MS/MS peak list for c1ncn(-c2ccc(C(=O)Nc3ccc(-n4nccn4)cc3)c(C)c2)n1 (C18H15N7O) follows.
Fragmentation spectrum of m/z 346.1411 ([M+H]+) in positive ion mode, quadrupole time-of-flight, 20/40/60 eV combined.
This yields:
{"productMz": [346.1419,186.0669,159.0636,104.0501,132.0465,131.0610,158.0720,160.0871], "h": [1.000,0.830,0.212,0.193,0.160,0.112,0.090,0.042], "annotation": ["C18H16N7O+","C10H8N3O+","","C7H6N+","C8H6NO+","","C9H8N3+","C9H10N3+"]}
Collision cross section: 199.2
